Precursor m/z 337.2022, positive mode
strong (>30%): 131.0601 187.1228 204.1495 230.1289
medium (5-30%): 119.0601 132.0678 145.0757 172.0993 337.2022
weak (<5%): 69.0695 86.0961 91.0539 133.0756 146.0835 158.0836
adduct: [M+H]+
formula: C20H24N4O
fragments: 230.1289 C13H16N3O+, 204.1495 C12H18N3+, 187.1228 C12H15N2+
smiles: CCC(C)C(NC(=O)NCc1ccccc1)c1nc2ccccc2[nH]1
instrument: Orbitrap ID-X
collision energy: stepped or merged NCE 15/20/30/60
